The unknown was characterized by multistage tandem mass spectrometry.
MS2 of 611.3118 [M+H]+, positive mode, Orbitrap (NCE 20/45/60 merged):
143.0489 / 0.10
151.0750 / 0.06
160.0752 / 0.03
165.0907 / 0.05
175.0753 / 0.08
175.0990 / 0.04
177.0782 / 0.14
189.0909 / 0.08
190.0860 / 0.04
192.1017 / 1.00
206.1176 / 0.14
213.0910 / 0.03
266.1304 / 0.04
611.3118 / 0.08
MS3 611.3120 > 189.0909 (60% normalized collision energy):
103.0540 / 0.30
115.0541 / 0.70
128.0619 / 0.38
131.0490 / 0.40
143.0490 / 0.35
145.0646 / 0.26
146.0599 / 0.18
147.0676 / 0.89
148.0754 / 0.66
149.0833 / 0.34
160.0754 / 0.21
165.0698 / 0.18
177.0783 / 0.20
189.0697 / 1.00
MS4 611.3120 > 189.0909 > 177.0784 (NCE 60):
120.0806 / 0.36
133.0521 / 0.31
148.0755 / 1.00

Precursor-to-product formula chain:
C37H43N2O6+ -(C25H30N2O4)-> C12H13O2+
Question: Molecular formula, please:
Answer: C37H42N2O6
Question: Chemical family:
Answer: Benzylisoquinolines
Question: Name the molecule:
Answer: Daurisoline
Question: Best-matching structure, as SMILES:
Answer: COc1cc2c(cc1O)C(Cc1ccc(O)c(Oc3ccc(CC4c5cc(OC)c(OC)cc5CCN4C)cc3)c1)N(C)CC2
